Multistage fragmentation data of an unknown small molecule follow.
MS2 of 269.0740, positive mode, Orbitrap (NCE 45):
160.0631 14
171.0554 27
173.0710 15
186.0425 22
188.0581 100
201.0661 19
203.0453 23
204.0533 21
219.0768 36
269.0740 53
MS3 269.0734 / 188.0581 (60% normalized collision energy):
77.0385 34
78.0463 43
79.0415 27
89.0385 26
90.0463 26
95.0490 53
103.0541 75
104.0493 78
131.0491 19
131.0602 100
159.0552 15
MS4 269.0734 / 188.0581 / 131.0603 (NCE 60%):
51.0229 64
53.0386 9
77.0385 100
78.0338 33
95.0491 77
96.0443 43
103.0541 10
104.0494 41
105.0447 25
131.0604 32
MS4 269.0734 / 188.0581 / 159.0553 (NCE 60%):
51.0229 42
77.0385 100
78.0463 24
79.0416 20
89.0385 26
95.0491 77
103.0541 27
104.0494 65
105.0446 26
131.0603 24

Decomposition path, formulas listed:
C12H11F2N2O3+, minus C2H3F2O gives C10H8N2O2+, minus CHO gives C9H7N2O+
adduct	[M+H]+
formula	C12H10F2N2O3
class	Organoheterocyclic compounds > Diazines > Pyridazines and derivatives
smiles	c1cc(OC(F)F)c(OC)cc1-c1ccc(=O)[nH]n1
name	zardaverine
